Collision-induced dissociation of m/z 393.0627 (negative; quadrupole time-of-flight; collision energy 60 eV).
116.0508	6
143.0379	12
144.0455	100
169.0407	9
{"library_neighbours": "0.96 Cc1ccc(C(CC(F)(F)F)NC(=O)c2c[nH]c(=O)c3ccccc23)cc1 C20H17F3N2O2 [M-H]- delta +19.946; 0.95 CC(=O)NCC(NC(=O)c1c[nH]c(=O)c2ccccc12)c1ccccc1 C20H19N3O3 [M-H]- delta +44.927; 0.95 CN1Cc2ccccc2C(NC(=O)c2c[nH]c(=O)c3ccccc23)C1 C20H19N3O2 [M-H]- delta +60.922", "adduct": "[M-H]-", "formula": "C19H14ClF3N2O2", "groups": "amide; benzene ring; pyridine; trifluoromethyl; aryl chloride", "smiles": "O=C(NC(CC(F)(F)F)c1ccc(Cl)cc1)c1c[nH]c(=O)c2ccccc12"}
